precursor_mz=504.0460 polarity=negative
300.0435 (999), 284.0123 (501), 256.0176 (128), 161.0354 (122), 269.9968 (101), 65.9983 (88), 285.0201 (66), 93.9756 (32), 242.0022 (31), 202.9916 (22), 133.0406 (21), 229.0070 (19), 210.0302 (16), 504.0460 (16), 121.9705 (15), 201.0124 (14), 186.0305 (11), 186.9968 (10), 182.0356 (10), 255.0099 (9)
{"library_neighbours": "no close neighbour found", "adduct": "[M+Cl]-", "formula": "C22H19N3O5S2", "class": "Benzimidazoles", "groups": "sulfone; methoxy; nitrile; benzene ring; thiophene; imidazole", "smiles": "COc1cc2ncn(-c3cc(OCc4ccccc4S(C)(=O)=O)c(C#N)s3)c2cc1OC", "instrument": "Orbitrap ID-X, MSn scans merged into one pseudo-MS2", "collision_energy": "NCE 15/20/40/60 merged"}
